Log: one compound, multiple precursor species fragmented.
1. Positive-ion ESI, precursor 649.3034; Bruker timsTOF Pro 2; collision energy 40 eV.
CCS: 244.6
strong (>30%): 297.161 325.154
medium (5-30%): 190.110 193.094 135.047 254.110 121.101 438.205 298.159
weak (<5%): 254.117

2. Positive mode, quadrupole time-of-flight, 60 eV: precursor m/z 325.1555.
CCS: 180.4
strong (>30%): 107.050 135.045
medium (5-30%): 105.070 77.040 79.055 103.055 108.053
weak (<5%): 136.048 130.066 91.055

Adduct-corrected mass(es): 324.1481 from 649.3034 as [2M+H]+; 324.1482 from 325.1555 as [M+H]+.
Question: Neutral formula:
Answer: C19H20N2O3
Question: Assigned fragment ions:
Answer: from the [2M+H]+ precursor, 325.154 C19H21N2O3+, 297.161 C18H21N2O2+, 254.117 C16H16NO2+, 190.110 C11H14N2O+
Question: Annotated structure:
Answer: Cc1ccccc1C1C(=O)NCCN1Cc1ccc(C(=O)O)cc1
Question: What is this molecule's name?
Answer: 4-{[2-(2-methylphenyl)-3-oxopiperazin-1-yl]methyl}benzoic acid
